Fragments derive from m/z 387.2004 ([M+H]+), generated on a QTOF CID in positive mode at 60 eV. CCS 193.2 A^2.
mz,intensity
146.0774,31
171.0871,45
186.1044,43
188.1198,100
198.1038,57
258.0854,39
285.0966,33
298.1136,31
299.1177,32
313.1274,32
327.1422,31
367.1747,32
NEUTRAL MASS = 386.1918
FORMULA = C21H24F2N4O
SMILES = O=C(Nc1c(N2CCCC2)cccc1N1CCCC1)c1ccc(C(F)F)nc1
